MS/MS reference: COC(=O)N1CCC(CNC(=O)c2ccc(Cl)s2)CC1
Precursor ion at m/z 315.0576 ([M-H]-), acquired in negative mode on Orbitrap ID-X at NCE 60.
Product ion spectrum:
+++ 30-100% | 116.9565 [C4H2ClS-], 80.9799 [C4HS-]
++ 5-30% | 41.9980 [CNO-]
+ 0-5% | 125.0349
